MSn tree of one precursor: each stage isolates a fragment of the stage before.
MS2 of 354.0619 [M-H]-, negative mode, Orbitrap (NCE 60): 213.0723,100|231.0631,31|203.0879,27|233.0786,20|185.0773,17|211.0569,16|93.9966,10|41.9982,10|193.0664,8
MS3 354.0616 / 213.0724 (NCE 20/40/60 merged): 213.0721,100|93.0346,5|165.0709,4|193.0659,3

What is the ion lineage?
C16H14F2NO4S-, minus C2H4FNO3S gives C14H10FO-
- Which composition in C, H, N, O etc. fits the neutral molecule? C16H15F2NO4S
- Structure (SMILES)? CC(C(=O)NS(C)(=O)=O)c1ccc(-c2ccc(O)c(F)c2)c(F)c1
